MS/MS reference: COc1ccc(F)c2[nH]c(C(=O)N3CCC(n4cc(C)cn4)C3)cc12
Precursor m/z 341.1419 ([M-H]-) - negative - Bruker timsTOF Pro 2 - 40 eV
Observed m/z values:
|MZ|Intensity|Ion|
|---|---|---|
|244.065|999|C13H9FN2O2-|
|243.058|616|C13H8FN2O2-|
|81.047|471||
|326.120|414|C17H15FN4O2-|
|149.028|330||
|176.015|98|C9H3FNO2-|
|177.023|39||
|148.020|25|C8H3FNO-|
CCS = 184.5
